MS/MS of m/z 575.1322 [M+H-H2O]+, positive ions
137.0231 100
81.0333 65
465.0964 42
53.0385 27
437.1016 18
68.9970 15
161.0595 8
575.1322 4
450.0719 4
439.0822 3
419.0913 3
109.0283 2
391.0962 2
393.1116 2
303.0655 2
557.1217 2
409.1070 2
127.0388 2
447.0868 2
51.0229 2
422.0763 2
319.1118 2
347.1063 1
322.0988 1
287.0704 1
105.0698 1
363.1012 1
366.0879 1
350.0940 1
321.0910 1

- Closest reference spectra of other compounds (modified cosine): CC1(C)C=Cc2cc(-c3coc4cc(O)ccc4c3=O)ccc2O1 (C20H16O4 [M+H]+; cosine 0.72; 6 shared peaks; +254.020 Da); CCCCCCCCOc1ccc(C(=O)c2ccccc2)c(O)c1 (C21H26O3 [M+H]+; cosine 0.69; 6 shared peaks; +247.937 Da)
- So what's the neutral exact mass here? 592.1369
- Formula: C34H24O10
- Parent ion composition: C34H23O9+
- Compound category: Phenylpropanoids and polyketides > 2-arylbenzofuran flavonoids
- Translate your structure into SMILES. CC12CC(c3ccc(O)cc3O1)C13OC1(c1ccc(O)cc1O)Oc1cc(-c4cc5ccc(O)cc5o4)cc(O)c1C3C2=O
- What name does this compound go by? Mulberrofuran q
- Which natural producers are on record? Morus alba, Morus mongolica
- MS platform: Orbitrap ID-X, MSn scans merged into one pseudo-MS2
- CE: NCE 15/20/40/60 merged
